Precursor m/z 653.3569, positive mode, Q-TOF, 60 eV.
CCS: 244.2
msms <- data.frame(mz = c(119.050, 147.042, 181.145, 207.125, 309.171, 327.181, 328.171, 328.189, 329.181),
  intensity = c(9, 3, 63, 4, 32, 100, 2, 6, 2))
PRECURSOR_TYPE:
[2M+H]+
Anyone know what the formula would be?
C18H22N4O2
DBE:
10
Deduced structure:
n1cn(CC)c(C2CCN(C(=O)C3Cc4ccccc4O3)CC2)n1
